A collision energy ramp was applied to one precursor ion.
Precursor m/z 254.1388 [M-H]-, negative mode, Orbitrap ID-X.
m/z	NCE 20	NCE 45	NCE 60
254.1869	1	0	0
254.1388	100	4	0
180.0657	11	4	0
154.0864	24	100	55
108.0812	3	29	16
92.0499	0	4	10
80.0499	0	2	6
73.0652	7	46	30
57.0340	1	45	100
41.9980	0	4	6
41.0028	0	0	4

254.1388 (C13H20NO4-) dominates at low energy and 57.0340 (C3H5O-) at high energy.
1. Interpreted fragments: 180.0657 C9H10NO3-; 154.0864 C8H12NO2-; 108.0812 C7H10N-; 73.0652 C4H9O-; 57.0340 C3H5O-
2. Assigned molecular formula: C13H21NO4
3. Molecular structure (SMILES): CC(C)(C)OC(=O)N1CC2C(C1C(=O)O)C2(C)C
